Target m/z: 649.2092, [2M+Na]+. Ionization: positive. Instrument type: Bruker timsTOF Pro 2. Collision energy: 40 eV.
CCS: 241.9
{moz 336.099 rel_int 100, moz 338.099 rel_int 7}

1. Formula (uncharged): C13H19N3O4S
2. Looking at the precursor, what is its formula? C26H38N6NaO8S2+
3. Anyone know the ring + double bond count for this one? 6
